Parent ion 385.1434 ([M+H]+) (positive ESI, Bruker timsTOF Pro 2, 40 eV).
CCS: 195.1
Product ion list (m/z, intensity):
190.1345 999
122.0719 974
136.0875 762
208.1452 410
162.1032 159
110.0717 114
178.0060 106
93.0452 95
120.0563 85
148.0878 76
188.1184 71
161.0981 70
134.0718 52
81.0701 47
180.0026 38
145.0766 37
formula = C20H21ClN4O2
rdbe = 12
groups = amide; alcohol; aniline nitrogen; benzene ring; pyridine; indole; piperidine
name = 6-chloro-N-{2-[4-(hydroxymethyl)piperidin-1-yl]pyridin-3-yl}-1H-indole-2-carboxamide
smiles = O=C(Nc1cccnc1N1CCC(CO)CC1)c1cc2ccc(Cl)cc2[nH]1
